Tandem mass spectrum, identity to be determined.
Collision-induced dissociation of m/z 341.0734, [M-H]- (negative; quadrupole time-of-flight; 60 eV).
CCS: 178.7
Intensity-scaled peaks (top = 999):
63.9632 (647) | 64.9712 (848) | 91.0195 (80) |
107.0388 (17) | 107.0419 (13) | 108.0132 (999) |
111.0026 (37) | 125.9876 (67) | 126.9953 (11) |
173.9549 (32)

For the [M-H]- case the neutral comes to 341.0734 + 1.0073 = 342.0807 Da.
Of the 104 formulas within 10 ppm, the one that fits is C15H19ClN2O3S (+0.5 ppm, RDBE 7).
Annotated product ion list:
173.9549 C6H3ClO2S-, loss of C9H15N2O
108.0132 C2H6NO2S-, loss of C13H12ClNO
91.0195 C6H3O-, loss of C9H15ClN2O2S
64.9712 HO2S-, loss of C15H17ClN2O
63.9632 O2S-, loss of C15H18ClN2O
Pieces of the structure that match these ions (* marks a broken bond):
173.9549 *c1ccc(Cl)c(S(*)(=O)=O)c1
108.0132 *S(=O)(=O)N(C)C
The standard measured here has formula C15H19ClN2O3S and structure CN(C)S(=O)(=O)c1cc(C(=O)NC2(C)CC=CC2)ccc1Cl.
